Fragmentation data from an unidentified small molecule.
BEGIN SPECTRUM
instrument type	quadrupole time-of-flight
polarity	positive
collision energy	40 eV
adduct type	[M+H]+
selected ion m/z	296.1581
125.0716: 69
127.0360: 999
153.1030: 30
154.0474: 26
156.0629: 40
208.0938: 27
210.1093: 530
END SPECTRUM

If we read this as [M+H]+, the neutral should be 296.1581 - 1.0073 = 295.1508 Da.
19 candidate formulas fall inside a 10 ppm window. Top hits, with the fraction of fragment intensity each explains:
C10H25N5OS2 +2.6 ppm, 94%
C15H19F2N3O +4.1 ppm, 100%
C9H21N5O6 +5.6 ppm, 94%
The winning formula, C15H19F2N3O, shows a +4.1 ppm deviation and RDBE 7.
Breaking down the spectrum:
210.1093 C12H14F2N+, loss of C3H6N2O
156.0629 C8H8F2N+, loss of C7H12N2O
153.1030 C8H13N2O+, loss of C7H7F2N
127.0360 C7H5F2+, loss of C8H15N3O
125.0716 C6H9N2O+, loss of C9H11F2N
Hence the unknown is O=C1NCCN1C1CCN(Cc2cc(F)cc(F)c2)CC1, corresponding to C15H19F2N3O.
